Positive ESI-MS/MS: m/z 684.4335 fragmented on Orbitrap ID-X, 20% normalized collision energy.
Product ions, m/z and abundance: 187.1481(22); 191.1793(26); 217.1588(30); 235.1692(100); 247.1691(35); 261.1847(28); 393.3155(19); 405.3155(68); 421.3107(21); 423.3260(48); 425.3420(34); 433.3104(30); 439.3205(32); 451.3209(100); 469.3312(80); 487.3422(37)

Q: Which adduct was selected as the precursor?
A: [M+NH4]+
Q: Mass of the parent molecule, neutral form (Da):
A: 666.3979
Q: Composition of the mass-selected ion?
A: C36H62NO11+
Q: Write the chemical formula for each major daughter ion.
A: 469.3312 C30H45O4+, 451.3209 C30H43O3+, 235.1692 C15H23O2+
Q: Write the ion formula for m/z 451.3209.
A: C30H43O3+
Q: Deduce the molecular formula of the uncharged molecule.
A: C36H58O11
Q: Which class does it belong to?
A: Terpene glycosides
Q: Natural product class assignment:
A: Terpenoids / Triterpenoids
Q: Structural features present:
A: carboxylic acid; alcohol; glycoside
Q: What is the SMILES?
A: CC1(C)CCC2(C(=O)O)CCC3(C)C(=CCC4C5(C)CC(O)C(OC6OC(CO)C(O)C(O)C6O)C(C)(CO)C5C(O)CC43C)C2C1
Q: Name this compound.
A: 3-(Hexopyranosyloxy)-2,6,23-trihydroxyolean-12-en-28-oic acid
Q: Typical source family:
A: Sapotaceae
